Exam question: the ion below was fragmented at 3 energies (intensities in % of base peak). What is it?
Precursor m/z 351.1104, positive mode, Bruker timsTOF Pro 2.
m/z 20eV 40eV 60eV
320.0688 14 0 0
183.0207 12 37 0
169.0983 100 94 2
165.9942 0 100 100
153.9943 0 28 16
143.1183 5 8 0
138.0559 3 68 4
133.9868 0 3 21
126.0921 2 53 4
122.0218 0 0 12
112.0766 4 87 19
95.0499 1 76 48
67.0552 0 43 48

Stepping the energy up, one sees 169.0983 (C8H13N2O2+) lose its lead to 165.9942 (C5H3F3NS+).
Which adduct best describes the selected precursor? [M+H]+. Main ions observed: 320.0688 C12H13F3N3O2S+, 183.0207 C5H6F3N2S+, 169.0983 C8H13N2O2+, 165.9942 C5H3F3NS+, 153.9943 C4H3F3NS+, 138.0559 C7H8NO2+, 133.9868 C4H2F2NS+, 126.0921 C7H12NO+. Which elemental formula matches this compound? C13H17F3N4O2S. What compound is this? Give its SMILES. CNC(=O)C1CCCC1NC(=O)NCc1nc(C(F)(F)F)cs1.
